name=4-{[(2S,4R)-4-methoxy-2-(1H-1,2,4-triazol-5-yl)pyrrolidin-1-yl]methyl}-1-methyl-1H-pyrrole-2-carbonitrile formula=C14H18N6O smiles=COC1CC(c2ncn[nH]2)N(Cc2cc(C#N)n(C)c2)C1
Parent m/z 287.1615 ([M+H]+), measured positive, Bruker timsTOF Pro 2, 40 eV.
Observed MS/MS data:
dominant (over 30%): 119.061 [C7H7N2+] | intermediate (5 to 30%): 92.050 [C6H6N+] 135.067 [C6H7N4+]
